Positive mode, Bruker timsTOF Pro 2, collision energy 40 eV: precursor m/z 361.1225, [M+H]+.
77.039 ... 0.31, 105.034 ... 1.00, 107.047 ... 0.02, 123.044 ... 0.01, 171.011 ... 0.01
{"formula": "C18H20N2O4S", "diagnostic_ions": "105.034 = benzoyl, 77.039 = phenyl", "smiles": "c1cccc(C(=O)N2CCN(S(=O)(=O)c3ccc(OC)cc3)CC2)c1"}
